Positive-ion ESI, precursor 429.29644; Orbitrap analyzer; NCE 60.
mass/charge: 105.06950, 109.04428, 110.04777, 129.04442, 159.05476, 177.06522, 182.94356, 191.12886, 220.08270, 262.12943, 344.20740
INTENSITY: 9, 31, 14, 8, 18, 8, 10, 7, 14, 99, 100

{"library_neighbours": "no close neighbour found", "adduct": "[M+H]+", "neutral_mass": "428.2900", "formula": "C23H36N6O2", "precursor_ion": "C23H37N6O2+", "neutral_losses": "C5H11N (piperidine) to 344.20740", "groups": "tertiary amine; piperidine; imidazole; pyrimidine", "smiles": "CC1CN(C2CCCCC2)c2nc3c(c(=O)n(CCN4CCCCC4)c(=O)n3C)n2C1"}
